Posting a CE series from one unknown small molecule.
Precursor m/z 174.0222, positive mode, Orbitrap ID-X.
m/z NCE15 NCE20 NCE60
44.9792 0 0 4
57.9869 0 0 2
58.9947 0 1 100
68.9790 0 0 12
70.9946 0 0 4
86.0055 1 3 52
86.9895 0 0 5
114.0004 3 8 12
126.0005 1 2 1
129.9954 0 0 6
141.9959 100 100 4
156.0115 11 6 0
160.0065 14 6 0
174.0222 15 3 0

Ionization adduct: [M+H]+. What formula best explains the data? C6H7NO3S. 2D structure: COCc1ncsc1C(=O)O. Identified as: 4-(methoxymethyl)-1,3-thiazole-5-carboxylic acid.
